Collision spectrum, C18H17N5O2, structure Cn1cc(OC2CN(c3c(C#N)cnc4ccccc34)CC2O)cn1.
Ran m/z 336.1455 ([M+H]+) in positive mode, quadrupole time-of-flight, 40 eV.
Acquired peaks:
• 181.064/8
• 182.072/100 [C11H8N3+]
• 184.083/2
• 194.073/5 [C12H8N3+]
• 195.088/8
• 212.084/2 [C12H10N3O+]
• 220.087/8 [C14H10N3+]
• 222.103/73 [C14H12N3+]
• 238.098/4 [C14H12N3O+]
• 336.148/2 [C18H18N5O2+]
